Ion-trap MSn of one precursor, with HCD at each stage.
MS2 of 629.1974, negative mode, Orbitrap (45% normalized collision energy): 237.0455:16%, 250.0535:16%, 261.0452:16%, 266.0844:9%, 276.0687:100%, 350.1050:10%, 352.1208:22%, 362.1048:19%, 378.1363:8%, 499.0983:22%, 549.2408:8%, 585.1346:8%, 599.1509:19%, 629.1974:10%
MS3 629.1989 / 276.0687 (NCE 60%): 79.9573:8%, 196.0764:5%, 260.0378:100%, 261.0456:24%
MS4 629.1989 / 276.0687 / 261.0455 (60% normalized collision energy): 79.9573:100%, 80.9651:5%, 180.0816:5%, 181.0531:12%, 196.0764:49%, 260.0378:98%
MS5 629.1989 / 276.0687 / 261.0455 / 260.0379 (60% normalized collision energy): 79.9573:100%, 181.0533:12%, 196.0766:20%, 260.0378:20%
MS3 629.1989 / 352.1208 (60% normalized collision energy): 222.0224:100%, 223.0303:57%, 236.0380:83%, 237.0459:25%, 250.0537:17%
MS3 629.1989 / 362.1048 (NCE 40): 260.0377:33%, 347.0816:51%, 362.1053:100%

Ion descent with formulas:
C31H37N2O8S2-, minus C17H23NO5S gives C14H14NO3S-, minus CH3 gives C13H11NO3S-, minus H gives C13H10NO3S-
1. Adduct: [M-H]-
2. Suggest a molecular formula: C31H38N2O8S2
3. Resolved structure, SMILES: OC(=O)CCCCC[N+]1=C(C=CC=C2N(CC)c3ccc(S(=O)(=O)[O-])cc3C2(C)C)C(C)(C)c2cc(S(=O)(=O)O)ccc21
